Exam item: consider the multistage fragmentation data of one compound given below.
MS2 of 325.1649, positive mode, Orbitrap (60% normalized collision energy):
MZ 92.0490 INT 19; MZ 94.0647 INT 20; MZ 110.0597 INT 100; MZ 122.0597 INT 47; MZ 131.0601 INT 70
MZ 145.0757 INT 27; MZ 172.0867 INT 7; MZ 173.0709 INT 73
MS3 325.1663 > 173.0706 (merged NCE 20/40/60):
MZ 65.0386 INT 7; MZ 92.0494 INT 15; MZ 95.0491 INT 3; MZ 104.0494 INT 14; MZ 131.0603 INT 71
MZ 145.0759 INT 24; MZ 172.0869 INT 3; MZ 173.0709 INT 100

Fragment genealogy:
C18H21N4O2+ -(C8H12N2O)-> C10H9N2O+
adduct: [M+H]+
formula: C18H20N4O2
smiles: c1cnc(OC)c(CN(C)C(=O)CCc2nc3ccccc3[nH]2)c1
name: 3-(1H-1,3-BENZODIAZOL-2-YL)-N-[(2-METHOXYPYRIDIN-3-YL)METHYL]-N-METHYLPROPANAMIDE
